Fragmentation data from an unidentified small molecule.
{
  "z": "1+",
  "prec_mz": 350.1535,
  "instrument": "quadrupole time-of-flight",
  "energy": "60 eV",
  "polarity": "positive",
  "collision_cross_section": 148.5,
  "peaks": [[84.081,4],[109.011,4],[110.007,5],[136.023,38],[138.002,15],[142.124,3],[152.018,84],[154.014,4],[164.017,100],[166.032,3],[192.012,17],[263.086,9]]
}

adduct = [M+H]+
formula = C17H23N3O3S
rdbe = 8
smiles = CC(C)(CNC(=O)Cn1ccc(=O)c2sccc21)N1CCOCC1
